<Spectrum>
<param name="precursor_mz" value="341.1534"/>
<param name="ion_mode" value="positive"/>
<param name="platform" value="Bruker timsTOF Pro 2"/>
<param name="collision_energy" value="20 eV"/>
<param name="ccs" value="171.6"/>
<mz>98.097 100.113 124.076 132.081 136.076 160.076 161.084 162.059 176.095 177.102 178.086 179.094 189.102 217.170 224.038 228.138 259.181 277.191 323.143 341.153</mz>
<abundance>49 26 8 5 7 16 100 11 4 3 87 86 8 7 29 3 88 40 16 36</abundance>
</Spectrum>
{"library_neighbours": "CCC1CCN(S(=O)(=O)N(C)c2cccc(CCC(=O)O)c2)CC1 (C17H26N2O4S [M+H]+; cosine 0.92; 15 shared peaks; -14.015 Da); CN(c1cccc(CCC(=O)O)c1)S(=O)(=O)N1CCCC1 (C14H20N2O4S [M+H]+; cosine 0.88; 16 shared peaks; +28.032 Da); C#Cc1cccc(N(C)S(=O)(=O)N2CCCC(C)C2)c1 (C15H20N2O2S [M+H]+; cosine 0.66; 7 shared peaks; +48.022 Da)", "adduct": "[M+H]+", "formula": "C16H24N2O4S", "smiles": "CN(c1cccc(CCC(=O)O)c1)S(=O)(=O)N1CCCCCC1"}
